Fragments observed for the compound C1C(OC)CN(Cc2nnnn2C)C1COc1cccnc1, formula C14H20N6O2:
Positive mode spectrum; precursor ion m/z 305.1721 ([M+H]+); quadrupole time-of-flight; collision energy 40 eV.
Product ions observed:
strong (>30%): 126.092 221.129
medium (5-30%): 80.050 82.066 86.061 94.066 96.081 97.089 108.045 112.076 134.060 136.077 138.103 182.129 189.103
CCS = 167.4
